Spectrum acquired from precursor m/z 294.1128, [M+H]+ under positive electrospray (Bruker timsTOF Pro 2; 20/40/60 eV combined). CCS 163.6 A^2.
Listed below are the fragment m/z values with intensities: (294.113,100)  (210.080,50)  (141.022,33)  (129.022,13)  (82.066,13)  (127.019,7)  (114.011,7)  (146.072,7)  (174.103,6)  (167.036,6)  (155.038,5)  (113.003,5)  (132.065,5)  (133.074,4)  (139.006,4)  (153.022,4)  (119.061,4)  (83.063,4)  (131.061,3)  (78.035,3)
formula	C13H16ClN5O
smiles	c1cncc(Cl)c1N1CCN(C)C(c2nc(C)no2)C1
